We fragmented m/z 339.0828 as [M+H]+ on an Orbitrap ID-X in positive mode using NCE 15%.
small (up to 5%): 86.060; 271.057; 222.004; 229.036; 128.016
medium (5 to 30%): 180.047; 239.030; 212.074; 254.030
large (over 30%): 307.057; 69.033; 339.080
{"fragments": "307.057 C14H15N2O2S2+; 180.047 C9H10NOS+; 69.033 C4H5O+", "neutral_losses": "CH4O (methanol) to 307.057", "formula": "C15H18N2O3S2", "rdbe": "8", "groups": "ester, amide, methoxy, aniline nitrogen, thiophene", "smiles": "COC(=O)c1c(NC(=S)NC(=O)C2CC2)sc2c1CCCC2"}
